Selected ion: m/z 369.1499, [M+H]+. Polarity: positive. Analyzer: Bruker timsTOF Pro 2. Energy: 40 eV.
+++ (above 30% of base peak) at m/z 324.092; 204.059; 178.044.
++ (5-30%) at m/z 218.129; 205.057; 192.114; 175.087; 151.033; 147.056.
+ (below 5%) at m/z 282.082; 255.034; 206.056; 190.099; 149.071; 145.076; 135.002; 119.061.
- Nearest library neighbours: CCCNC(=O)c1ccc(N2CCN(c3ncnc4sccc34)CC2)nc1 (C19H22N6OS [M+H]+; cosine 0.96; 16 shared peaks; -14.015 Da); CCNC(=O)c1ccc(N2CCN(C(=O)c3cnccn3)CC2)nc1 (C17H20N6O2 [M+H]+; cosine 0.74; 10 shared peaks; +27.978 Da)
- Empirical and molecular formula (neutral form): C18H20N6OS
- Main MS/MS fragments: 324.092 C16H14N5OS+; 282.082 C14H12N5S+; 218.129 C12H16N3O+; 204.059 C10H10N3S+; 192.114 C10H14N3O+; 178.044 C8H8N3S+; 175.087 C10H11N2O+; 147.056 C8H7N2O+
- Tentative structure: CCNC(=O)c1ccc(N2CCN(c3ncnc4sccc34)CC2)nc1
